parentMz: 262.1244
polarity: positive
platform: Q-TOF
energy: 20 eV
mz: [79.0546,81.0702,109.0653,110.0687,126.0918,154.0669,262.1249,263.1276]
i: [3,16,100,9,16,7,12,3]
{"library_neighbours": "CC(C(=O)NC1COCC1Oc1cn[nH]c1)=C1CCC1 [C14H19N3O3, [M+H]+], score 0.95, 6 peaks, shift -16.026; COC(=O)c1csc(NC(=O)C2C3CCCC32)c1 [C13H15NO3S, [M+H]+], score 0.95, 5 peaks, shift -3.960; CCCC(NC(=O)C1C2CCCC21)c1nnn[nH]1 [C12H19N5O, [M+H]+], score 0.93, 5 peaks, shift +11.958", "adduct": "[M+H-CH3OH]+", "formula": "C16H20FNO3", "groups": "ester; amide; methoxy; benzene ring; aryl fluoride", "smiles": "COC(=O)C1CCCCC1NC(=O)Cc1ccccc1F"}
